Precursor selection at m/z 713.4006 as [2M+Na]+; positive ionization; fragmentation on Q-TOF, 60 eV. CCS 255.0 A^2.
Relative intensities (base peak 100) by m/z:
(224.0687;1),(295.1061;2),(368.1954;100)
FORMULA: C19H27N3O3
FRAGMENTS: 368.1954 C19H27N3NaO3+
SMILES: CCN(CC)C(=O)CN(C)C(=O)C1CCCN1C(=O)c1ccccc1
